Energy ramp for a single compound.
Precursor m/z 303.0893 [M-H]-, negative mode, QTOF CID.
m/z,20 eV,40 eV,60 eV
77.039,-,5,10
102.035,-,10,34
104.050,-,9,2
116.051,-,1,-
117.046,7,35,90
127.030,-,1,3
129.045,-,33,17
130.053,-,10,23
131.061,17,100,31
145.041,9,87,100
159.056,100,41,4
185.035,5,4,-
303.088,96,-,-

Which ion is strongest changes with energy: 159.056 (C9H7N2O-) at the low end, 145.041 (C8H5N2O-) at the high end.
{"fragments": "159.056 C9H7N2O-, 145.041 C8H5N2O-, 131.061 C8H7N2-, 130.053 C8H6N2-, 129.045 C8H5N2-, 117.046 C7H5N2-, 102.035 C7H4N-, 77.039 C6H5-", "formula": "C17H12N4O2", "smiles": "N#Cc1ccc(NC(=O)Cn2c(=O)cnc3ccccc32)cc1", "name": "N-(4-cyanophenyl)-2-(2-oxo-1,2-dihydroquinoxalin-1-yl)acetamide"}
